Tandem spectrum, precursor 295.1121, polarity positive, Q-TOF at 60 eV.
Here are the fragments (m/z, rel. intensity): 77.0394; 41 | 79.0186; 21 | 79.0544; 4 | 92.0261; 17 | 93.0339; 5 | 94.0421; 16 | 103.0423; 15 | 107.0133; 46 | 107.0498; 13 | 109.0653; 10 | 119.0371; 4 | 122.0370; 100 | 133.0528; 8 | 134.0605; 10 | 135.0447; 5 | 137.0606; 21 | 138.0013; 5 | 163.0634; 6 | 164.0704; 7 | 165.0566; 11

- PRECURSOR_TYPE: [M+H]+
- Formula: C14H18N2O3S
- Deduced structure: CCC(C)Sc1nnc(-c2cc(OC)cc(OC)c2)o1
